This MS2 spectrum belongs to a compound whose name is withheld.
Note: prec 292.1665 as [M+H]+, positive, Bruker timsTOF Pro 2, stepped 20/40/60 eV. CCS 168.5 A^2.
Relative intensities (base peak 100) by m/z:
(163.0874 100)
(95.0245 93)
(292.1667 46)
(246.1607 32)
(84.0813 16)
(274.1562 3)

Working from [M+H]+: M = 292.1665 - 1.0073 = 291.1592 Da.
With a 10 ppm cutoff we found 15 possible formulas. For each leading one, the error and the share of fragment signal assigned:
C8H21N9OS +0.8 ppm, 46%
C15H21N3O3 +3.2 ppm, 100%
C9H22N7O2P +6.7 ppm, 59%
C8H18FN9O2 +8.5 ppm, 85%
C10H19F2N7O -9.2 ppm, 58%
Preferred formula C15H21N3O3 -- +3.2 ppm, RDBE 7, strongest fragment support.
Top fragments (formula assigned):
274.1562 C15H20N3O2+, loss of water (H2O)
246.1607 C14H20N3O+, loss of formic acid (or H2O + CO) (CH2O2)
163.0874 C9H11N2O+, loss of C6H11NO2
95.0245 C4H3N2O+, loss of C11H19NO2
84.0813 C5H10N+, loss of C10H12N2O3; tetrahydropyridinium (piperidine type)
Fragment-to-structure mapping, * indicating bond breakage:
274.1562 *C(=O)C1CCCCN1C(=O)c1ccn(C2CCCC2)n1
246.1607 *C1CCCCN1C(=O)c1ccn(C2CCCC2)n1
163.0874 *C(=O)c1ccn(C2CCCC2)n1
95.0245 *C(=O)c1ccn(*)n1
Candidate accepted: O=C(O)C1CCCCN1C(=O)c1ccn(C2CCCC2)n1, C15H21N3O3.
